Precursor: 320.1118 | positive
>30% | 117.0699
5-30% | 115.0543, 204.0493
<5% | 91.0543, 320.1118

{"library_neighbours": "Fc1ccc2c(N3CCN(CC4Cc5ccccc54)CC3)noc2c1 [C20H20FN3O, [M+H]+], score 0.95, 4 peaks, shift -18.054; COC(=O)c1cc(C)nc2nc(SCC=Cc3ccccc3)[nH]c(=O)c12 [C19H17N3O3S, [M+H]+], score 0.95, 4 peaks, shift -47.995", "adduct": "[M+H]+", "candidate_formulas": "C15H12F3N5 (+0.1 ppm), C14H16F3NO4 (+4.3 ppm), C20H17NOS (+4.5 ppm), C7H19F2N7OS2 (-4.8 ppm); 25 CHNOPSFCl formulas within 5 ppm", "formula": "C15H12F3N5", "smiles": "FC(F)(F)c1cc(NCC2Cc3ccccc32)n2ncnc2n1", "name": "N-({bicyclo[4.2.0]octa-1,3,5-trien-7-yl}methyl)-5-(trifluoromethyl)-[1,2,4]triazolo[1,5-a]pyrimidin-7-amine", "instrument": "Orbitrap ID-X", "collision_energy": "NCE 30%"}
